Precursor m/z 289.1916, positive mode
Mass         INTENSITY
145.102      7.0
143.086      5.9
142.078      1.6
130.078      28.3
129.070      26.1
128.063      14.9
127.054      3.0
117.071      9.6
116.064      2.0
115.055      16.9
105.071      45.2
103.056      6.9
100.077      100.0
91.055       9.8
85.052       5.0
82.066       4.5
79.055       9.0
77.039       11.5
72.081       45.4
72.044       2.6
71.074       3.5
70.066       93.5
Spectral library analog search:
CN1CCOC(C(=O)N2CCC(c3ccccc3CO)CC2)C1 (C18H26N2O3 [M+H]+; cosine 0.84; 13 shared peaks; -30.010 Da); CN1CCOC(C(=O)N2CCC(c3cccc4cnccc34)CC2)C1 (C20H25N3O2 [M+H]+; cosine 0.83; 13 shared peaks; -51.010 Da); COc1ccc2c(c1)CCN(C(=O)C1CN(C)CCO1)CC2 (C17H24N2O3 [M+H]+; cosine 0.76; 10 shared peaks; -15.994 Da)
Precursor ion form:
[M+H]+
Which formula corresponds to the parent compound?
C17H24N2O2
Key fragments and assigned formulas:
100.077 C5H10NO+, 72.081 C4H10N+, 70.066 C4H8N+
Which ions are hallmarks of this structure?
100.077 = methylene-morpholinium; 91.055 = benzyl/tropylium; 77.039 = phenyl
Predicted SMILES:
Cc1ccccc1CC1CN(C(=O)C2CN(C)CCO2)C1
So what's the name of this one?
4-methyl-2-{3-[(2-methylphenyl)methyl]azetidine-1-carbonyl}morpholine
Instrument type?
Bruker timsTOF Pro 2
Energy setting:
60 eV
CCS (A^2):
172.1
